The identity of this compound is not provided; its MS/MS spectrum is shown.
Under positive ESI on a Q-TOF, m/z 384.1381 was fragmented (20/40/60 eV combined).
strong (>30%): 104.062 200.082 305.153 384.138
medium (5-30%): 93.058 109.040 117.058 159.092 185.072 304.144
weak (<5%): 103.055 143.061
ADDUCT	[M+H]+
FORMULA	C20H21N3O3S
SMILES	C(c1ccc(CNC(=O)c2cc(C)n(-c3ccccc3)n2)cc1)S(C)(=O)=O
